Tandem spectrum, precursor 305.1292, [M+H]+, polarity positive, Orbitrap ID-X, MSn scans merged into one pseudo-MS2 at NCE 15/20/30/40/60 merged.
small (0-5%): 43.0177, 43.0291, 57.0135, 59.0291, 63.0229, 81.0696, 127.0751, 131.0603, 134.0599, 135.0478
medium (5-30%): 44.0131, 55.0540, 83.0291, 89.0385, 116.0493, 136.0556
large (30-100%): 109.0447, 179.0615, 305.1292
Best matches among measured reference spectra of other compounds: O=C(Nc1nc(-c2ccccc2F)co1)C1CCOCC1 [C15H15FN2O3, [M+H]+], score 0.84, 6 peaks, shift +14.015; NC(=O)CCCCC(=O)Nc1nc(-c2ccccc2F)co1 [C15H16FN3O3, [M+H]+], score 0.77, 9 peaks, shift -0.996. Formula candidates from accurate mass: C16H17FN2O3 (-1.3 ppm), C11H18ClFN6O (+1.5 ppm), C7H19F2N6O3P (-1.7 ppm), C9H14F2N8O2 (+3.8 ppm), C10H23Cl2FN4O (-4.5 ppm); 22 CHNOPSFCl formulas within 5 ppm. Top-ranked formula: C16H17FN2O3. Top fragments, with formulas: 179.0615 C9H8FN2O+; 136.0556 C8H7FN+; 116.0493 C8H6N+; 109.0447 C7H6F+; 55.0540 C4H7+; 44.0131 CH2NO+. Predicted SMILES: CC1CC(C(=O)Nc2nc(-c3ccccc3F)co2)CCO1.
